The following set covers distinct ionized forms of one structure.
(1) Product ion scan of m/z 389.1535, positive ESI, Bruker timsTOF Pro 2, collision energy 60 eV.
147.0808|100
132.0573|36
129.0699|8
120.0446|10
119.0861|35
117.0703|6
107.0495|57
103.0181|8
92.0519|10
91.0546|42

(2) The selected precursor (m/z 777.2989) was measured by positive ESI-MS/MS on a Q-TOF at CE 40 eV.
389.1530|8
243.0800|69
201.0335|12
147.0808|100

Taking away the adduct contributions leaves 388.1462 from 389.1535 as [M+H]+; 388.1458 from 777.2989 as [2M+H]+.
Formula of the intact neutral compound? C20H24N2O4S. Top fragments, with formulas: from the [M+H]+ precursor, 147.0808 C10H11O+, 132.0573 C9H8O+, 119.0861 C9H11+, 107.0495 C7H7O+, 91.0546 C7H7+. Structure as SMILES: c1cc(O)c2c(c1)C(NC(=O)c1cccc(S(=O)(=O)NC(C)C)c1)CCC2.
